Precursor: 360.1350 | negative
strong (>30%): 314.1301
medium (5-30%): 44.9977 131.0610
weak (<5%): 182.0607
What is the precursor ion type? [M+HCOO]-
Which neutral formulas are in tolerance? C20H17N3O (-1.2 ppm), C10H23F2N5S2 (+1.6 ppm), C12H19ClFN7 (-2.1 ppm), C11H23ClFN3O4 (+2.2 ppm); 18 CHNOPSFCl formulas within 5 ppm
What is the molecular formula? C20H17N3O
Elucidated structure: O=C(CCc1ccc2ccccc2n1)Nc1cccc2cc[nH]c12
What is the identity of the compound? N-(1H-indol-7-yl)-3-(quinolin-2-yl)propanamide
Which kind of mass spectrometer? Orbitrap ID-X
CE: NCE 20
